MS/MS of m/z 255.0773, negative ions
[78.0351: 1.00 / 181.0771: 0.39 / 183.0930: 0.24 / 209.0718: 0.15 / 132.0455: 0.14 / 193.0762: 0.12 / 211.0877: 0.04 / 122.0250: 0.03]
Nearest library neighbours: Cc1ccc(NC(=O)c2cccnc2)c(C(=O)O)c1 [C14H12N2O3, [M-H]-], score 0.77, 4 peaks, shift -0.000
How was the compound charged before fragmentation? [M-H]-
Which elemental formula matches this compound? C14H12N2O3
Propose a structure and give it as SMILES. Cc1cccc(C(=O)O)c1NC(=O)c1ccncc1
Title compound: 3-methyl-2-(pyridine-4-amido)benzoic acid
MS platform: Bruker timsTOF Pro 2
Which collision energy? 40 eV
Collision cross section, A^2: 156.0
